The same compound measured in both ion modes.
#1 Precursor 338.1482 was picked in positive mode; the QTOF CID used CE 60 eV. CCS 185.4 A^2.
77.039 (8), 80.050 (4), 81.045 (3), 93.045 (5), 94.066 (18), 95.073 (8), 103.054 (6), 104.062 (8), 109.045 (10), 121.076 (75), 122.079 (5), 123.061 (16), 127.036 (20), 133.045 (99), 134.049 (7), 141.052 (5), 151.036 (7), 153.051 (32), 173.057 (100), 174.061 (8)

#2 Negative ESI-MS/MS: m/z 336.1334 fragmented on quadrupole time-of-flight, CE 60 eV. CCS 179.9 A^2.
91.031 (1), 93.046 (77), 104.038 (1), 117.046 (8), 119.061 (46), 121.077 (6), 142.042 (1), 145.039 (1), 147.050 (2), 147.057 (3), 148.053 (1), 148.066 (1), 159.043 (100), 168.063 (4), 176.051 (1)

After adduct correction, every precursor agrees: 337.1409 from 338.1482 as [M+H]+, 337.1407 from 336.1334 as [M-H]-.
FORMULA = C17H18F3N3O
FRAGMENTS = from the [M-H]- precursor, 159.043 C8H6F3-, 121.077 C7H9N2-, 119.061 C7H7N2-, 117.046 C7H5N2-, 93.046 C5H5N2-
SMILES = Cc1cc(C(F)(F)F)ccc1CNC(=O)C1CCCc2[nH]ncc21
NAME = N-{[2-methyl-4-(trifluoromethyl)phenyl]methyl}-4,5,6,7-tetrahydro-1H-indazole-4-carboxamide
